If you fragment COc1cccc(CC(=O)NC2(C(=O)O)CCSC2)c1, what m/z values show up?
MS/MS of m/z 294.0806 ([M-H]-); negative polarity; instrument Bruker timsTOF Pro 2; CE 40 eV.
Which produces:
strong (>30%): 121.0662 [C8H9O-] 106.0432 [C7H6O-]
medium (5-30%): 102.0393 [C4H8NS-] 146.0283 [C5H8NO2S-]
weak (<5%): 147.0429
Ion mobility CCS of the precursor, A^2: 168.7
